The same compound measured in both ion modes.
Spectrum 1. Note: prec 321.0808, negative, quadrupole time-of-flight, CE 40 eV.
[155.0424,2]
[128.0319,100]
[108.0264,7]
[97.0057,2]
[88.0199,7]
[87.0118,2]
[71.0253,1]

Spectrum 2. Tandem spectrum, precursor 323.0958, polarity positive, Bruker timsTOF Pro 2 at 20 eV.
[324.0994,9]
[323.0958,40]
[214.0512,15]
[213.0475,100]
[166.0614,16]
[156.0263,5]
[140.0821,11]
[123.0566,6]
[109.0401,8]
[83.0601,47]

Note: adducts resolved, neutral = 322.0881 from 321.0808 as [M-H]-; 322.0885 from 323.0958 as [M+H]+.
FORMULA	C14H12F2N4O3
FRAGMENTS	from the [M+H]+ precursor, 213.0475 C9H7F2N2O2+; 166.0614 C7H8N3O2+; 140.0821 C6H10N3O+; 109.0401 C5H5N2O+; 83.0601 C4H7N2+
SMILES	O=C(NCc1nc(C2CC2)no1)C(=O)Nc1cc(F)cc(F)c1
